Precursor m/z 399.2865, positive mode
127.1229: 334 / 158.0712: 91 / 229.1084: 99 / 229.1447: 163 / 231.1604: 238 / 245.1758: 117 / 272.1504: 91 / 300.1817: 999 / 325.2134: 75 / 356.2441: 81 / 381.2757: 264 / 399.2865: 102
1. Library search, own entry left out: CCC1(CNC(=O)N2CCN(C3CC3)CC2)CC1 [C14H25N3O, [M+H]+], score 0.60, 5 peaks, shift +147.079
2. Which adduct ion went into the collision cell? [M+H]+
3. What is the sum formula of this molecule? C22H34N6O
4. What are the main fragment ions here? 381.2757 C22H33N6+, 300.1817 C16H22N5O+, 272.1504 C14H18N5O+, 231.1604 C13H19N4+, 229.1447 C13H17N4+, 229.1084 C12H13N4O+, 158.0712 C9H8N3+, 127.1229 C7H15N2+
5. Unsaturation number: 9
6. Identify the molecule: N,N-DIETHYL-5,7-DIMETHYL-2-[4-(2-METHYLPROPYL)PIPERAZINE-1-CARBONYL]PYRIDO[2,3-D]PYRIMIDIN-4-AMINE
7. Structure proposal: CCN(CC)c1nc(C(=O)N2CCN(CC(C)C)CC2)nc2nc(C)cc(C)c12
8. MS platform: Orbitrap ID-X
9. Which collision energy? NCE 45%
